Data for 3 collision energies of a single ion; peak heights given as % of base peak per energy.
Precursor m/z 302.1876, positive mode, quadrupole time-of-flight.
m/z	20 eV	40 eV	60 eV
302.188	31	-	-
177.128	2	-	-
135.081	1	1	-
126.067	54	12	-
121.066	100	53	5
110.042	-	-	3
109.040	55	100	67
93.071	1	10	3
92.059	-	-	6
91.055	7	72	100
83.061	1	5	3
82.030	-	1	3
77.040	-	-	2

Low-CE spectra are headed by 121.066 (C8H9O+); high-CE spectra are headed by 91.055 (C7H7+).
- which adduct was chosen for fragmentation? [M+H]+
- Molecular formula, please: C17H23N3O2
- What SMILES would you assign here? COc1ccccc1CC(NC(=O)c1cnn(C)c1)C(C)C
